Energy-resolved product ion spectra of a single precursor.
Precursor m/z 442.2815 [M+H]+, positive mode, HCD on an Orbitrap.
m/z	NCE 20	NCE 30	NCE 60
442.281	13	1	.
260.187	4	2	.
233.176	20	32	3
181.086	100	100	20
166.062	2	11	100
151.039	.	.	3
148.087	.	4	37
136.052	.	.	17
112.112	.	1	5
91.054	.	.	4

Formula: C24H35N5O3
Smiles: c12cnc(N3CCN(CCC)CC3)nc1CCN(Cc1ccc(OC)c(OC)c1OC)C2
Name: 1-PROPYL-4-{6-[(2,3,4-TRIMETHOXYPHENYL)METHYL]-5H,6H,7H,8H-PYRIDO[4,3-D]PYRIMIDIN-2-YL}PIPERAZINE
